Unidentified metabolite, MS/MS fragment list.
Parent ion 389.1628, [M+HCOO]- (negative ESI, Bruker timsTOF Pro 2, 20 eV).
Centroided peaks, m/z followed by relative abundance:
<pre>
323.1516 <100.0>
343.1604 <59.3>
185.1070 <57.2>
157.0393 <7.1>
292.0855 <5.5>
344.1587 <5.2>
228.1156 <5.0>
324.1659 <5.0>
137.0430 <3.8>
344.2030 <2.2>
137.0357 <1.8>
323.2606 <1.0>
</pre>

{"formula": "C18H21FN4O2", "smiles": "Cc1ccc(C)c(-n2ncc(C(=O)N3CC(F)CC3C(N)=O)c2C)c1"}
